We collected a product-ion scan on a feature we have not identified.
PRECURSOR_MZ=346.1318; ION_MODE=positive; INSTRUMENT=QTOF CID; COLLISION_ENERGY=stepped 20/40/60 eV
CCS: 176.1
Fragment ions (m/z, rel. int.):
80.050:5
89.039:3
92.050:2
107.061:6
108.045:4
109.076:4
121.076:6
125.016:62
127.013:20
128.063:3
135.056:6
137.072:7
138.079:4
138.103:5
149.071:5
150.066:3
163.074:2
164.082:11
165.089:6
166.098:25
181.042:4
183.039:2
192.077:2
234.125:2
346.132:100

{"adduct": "[M+H]+", "neutral_mass": "345.1244", "precursor_ion": "C18H21ClN3O2+", "fragments": "166.098 C8H12N3O+; 164.082 C8H10N3O+; 125.016 C7H6Cl+", "diagnostic_ions": "125.016 = chlorobenzyl", "formula": "C18H20ClN3O2", "rdbe": "10", "groups": "amide; benzene ring; aryl chloride", "smiles": "Cn1nc2c(cc1=O)CN(C(=O)CCCc1ccccc1Cl)CC2"}
